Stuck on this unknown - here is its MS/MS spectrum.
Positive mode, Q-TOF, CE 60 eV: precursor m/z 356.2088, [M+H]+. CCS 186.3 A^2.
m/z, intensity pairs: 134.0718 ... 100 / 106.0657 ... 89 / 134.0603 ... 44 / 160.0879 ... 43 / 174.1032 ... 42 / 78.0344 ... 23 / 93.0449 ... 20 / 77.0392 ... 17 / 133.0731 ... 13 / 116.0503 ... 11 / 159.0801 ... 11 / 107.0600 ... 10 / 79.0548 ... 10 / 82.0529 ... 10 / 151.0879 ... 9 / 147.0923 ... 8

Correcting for [M+H]+, the parent compound comes out at 356.2088 - 1.0073 = 355.2015 Da.
Mass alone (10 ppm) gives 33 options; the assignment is C19H25N5O2, error +2.0 ppm, RDBE 10.
Peak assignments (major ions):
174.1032 C10H12N3+, loss of C9H14N2O2
160.0879 C9H10N3+, loss of C10H16N2O2
134.0718 C7H8N3+, loss of C12H18N2O2
134.0603 C8H8NO+, loss of C11H18N4O
106.0657 C7H8N+, loss of C12H18N4O2
The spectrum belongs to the C19H25N5O2 compound n1cnc(N2CC(OC)CC2CNC(=O)c2ccncc2CC)cc1C.
